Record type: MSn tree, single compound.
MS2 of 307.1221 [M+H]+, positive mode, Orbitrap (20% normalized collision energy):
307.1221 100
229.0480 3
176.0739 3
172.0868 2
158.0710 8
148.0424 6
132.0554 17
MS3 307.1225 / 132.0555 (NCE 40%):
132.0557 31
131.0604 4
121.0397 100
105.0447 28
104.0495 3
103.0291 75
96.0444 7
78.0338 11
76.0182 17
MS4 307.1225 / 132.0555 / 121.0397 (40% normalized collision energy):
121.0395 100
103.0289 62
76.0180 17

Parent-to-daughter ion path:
C14H19N4O2S+, minus C7H13NO2S gives C7H6N3+
formula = C14H18N4O2S
smiles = CN(CC1CN(c2cccc(C#N)n2)C1)S(=O)(=O)C1CC1
